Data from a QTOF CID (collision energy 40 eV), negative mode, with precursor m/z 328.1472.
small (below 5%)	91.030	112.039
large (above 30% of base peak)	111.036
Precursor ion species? [M-H]-. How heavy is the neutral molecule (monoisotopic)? 329.1540. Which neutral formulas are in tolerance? C18H20FN3O2 (+1.6 ppm), C15H24ClF4N (+3.5 ppm), C18H23N3OS (-5.2 ppm), C14H29Cl2NO3 (+6.2 ppm); 39 CHNOPSFCl formulas within 10 ppm. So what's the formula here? C18H20FN3O2. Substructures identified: urea; benzene ring; pyridine; aryl fluoride. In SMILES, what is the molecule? N(Cc1ccccc1OC1CCCC1)C(=O)Nc1ccncc1F.
